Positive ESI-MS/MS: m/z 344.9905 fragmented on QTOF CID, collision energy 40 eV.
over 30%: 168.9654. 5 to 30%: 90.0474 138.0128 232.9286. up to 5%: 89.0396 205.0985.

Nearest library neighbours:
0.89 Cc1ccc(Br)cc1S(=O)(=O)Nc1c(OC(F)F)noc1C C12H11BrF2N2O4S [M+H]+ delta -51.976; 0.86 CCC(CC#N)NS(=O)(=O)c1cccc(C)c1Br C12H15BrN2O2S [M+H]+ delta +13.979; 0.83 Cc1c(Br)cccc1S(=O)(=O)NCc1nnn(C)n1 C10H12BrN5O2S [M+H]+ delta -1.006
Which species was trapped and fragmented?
[M+H]+
Elemental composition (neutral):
C12H13BrN2O3S
Peak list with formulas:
232.9286 C7H6BrO2S+, 168.9654 C7H6Br+, 138.0128 C7H6OS+, 90.0474 C7H6+, 89.0396 C7H5+
Propose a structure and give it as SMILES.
C#CCNC(=O)CNS(=O)(=O)c1ccc(Br)cc1C
Which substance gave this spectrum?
2-(4-bromo-2-methylbenzenesulfonamido)-N-(prop-2-yn-1-yl)acetamide
